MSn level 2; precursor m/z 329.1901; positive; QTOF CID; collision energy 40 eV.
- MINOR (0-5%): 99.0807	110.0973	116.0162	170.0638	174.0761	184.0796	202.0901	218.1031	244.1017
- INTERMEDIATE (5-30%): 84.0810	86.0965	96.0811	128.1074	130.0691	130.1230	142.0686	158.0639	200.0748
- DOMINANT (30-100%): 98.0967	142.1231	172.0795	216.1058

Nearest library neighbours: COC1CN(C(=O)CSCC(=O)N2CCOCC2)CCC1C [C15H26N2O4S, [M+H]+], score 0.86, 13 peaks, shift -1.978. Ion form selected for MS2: [M+H]+. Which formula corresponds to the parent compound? C16H28N2O3S. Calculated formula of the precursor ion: C16H29N2O3S+. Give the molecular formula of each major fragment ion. 216.1058 C10H18NO2S+, 172.0795 C8H14NOS+, 142.1231 C8H16NO+, 128.1074 C7H14NO+, 98.0967 C6H12N+. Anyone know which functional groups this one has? amide, methoxy, thioether, piperidine. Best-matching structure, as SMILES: COC1CN(C(=O)CSCC(=O)N2CCCCC2)CCC1C.
